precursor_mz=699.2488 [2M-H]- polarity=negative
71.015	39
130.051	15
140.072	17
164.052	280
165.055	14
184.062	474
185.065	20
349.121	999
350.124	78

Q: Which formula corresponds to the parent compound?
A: C17H19FN2O5
Q: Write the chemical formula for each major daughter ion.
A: 184.062 C8H10NO4-; 71.015 C3H3O2-
Q: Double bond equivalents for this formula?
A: 9
Q: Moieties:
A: carboxylic acid, amide, lactam, benzene ring, morpholine, aryl fluoride
Q: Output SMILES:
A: O=C(O)C1COCCN1C(=O)CCN1C(=O)CCc2cc(F)ccc21
Q: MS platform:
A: Bruker timsTOF Pro 2
Q: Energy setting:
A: 20/40/60 eV combined
Q: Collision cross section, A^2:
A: 241.1
